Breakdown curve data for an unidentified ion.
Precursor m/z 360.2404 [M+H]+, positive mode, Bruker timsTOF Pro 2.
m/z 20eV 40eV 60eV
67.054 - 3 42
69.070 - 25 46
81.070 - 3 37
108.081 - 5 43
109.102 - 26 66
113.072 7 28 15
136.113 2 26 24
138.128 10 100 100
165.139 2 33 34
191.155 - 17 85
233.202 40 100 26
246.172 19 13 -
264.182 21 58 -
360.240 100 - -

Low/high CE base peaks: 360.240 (C19H30N5O2+) / 138.128 (C9H16N+).
1. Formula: C19H29N5O2
2. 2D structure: CC1CC(C(=O)N2CCC3(CCC3)C(CNC(=O)c3cn(C)nn3)C2)C1
